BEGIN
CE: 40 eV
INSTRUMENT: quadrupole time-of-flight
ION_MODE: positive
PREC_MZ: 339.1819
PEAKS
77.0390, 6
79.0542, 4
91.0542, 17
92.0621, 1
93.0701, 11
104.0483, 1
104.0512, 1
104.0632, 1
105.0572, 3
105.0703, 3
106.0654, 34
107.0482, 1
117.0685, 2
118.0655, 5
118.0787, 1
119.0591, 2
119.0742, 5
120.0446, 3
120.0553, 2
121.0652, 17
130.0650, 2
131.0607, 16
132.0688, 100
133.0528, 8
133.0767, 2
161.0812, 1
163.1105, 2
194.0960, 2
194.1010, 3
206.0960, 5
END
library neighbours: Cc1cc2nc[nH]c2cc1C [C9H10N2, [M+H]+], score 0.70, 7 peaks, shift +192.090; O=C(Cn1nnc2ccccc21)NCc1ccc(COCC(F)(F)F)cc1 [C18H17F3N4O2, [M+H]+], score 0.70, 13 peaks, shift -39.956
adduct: [M+H]+
formula: C19H22N4O2
precursor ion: C19H23N4O2+
fragments: 121.0652 C8H9O+; 106.0654 C7H8N+; 93.0701 C7H9+; 91.0542 C7H7+; 77.0390 C6H5+
diagnostic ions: 91.0542 = benzyl/tropylium; 77.0390 = phenyl
smiles: CC(C)OCc1ccc(CNC(=O)Cn2nnc3ccccc32)cc1
